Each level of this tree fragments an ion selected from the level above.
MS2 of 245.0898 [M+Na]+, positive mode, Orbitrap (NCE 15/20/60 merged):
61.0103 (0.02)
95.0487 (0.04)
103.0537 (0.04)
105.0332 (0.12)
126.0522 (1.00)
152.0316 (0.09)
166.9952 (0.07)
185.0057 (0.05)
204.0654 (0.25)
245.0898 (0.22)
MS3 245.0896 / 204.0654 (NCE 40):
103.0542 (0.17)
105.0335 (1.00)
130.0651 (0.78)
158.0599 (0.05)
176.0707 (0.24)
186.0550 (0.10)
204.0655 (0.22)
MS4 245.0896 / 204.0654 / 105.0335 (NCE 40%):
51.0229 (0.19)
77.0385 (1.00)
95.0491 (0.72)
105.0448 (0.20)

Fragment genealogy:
C11H14N2NaO3+, minus H4NNa gives C11H10NO3+, minus C4H5NO2 gives C7H5O+
Determine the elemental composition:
C11H14N2O3
Inferred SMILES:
CC(C)(NC(=O)Nc1ccccc1)C(=O)O
